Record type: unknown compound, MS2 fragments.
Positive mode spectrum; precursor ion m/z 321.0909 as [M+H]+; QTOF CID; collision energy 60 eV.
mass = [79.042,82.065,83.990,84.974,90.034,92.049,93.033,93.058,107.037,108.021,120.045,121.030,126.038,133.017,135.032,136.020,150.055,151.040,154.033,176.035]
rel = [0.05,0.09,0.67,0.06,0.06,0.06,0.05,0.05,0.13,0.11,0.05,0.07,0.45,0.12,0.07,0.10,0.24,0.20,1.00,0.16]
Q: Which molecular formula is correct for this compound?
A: C15H16N2O4S
Q: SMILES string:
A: COc1cc(NC(=O)c2csc(C(C)C)n2)ccc1C(=O)O
Q: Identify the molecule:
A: 2-methoxy-4-[2-(propan-2-yl)-1,3-thiazole-4-amido]benzoic acid
